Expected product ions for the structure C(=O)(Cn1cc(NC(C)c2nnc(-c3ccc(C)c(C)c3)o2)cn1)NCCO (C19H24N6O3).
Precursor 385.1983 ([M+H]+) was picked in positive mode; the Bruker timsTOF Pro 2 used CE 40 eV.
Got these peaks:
W [≤ 5 %] at m/z 72.0448 [C3H6NO+] 110.0711 [C5H8N3+] 150.0665 [C7H8N3O+].
M [5–30 %] at m/z 95.0603 [C5H7N2+] 133.0653 175.0870 [C10H11N2O+] 211.1196 [C9H15N4O2+].
S [> 30 %] at m/z 122.0717 [C6H8N3+] 168.0772 [C7H10N3O2+] 193.1089 [C9H13N4O+].
